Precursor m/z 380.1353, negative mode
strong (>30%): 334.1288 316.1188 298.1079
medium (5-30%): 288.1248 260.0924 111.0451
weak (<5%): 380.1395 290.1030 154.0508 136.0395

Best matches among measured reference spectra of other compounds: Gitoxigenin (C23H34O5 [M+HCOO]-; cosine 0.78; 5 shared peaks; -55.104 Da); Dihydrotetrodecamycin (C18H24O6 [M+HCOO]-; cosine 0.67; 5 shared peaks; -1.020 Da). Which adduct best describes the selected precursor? [M+HCOO]-. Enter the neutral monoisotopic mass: 335.1369. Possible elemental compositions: C17H21NO6 (+0.6 ppm), C13H20F3N5S (-6.1 ppm), C15H20F3NO4 (+7.9 ppm); 49 CHNOPSFCl formulas within 10 ppm. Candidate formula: C17H21NO6. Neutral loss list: CH2O2 (formic acid from the adduct) to 334.1288. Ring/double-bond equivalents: 8. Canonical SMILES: COc1ccc2c(c1)OCCC2NC(=O)C1=CC(O)C(O)C(O)C1. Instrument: Bruker timsTOF Pro 2. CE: 20 eV. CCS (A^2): 190.0.
